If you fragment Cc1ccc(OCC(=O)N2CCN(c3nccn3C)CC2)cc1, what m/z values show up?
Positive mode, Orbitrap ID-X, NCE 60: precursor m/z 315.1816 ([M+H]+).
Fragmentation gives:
<peaks>
69.0444 (3) C3H5N2+
70.0647 (3) C4H8N+
82.0522 (10) C4H6N2+
91.0539 (5) C7H7+
93.0695 (6) C7H9+
97.0631 (3) C4H7N3+
98.0471 (3)
98.0709 (10) C4H8N3+
108.0553 (6) C5H6N3+
110.0709 (100) C5H8N3+
112.0865 (4) C5H10N3+
121.0644 (5) C8H9O+
122.0709 (6) C6H8N3+
123.0788 (5) C6H9N3+
124.0866 (16) C6H10N3+
167.1290 (15) C8H15N4+
</peaks>
